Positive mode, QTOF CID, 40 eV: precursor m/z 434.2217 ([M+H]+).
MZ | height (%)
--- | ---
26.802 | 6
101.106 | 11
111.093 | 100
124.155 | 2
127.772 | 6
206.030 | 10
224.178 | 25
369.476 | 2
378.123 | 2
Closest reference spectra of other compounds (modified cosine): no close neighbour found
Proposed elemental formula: C21H31N5O3S
Compound: 2-{[2-(2-{4-[2-oxo-2-(piperidin-1-yl)ethyl]piperazin-1-yl}acetamido)phenyl]sulfanyl}acetamide
Suggested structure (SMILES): NC(=O)CSc1ccccc1NC(=O)CN1CCN(CC(=O)N2CCCCC2)CC1
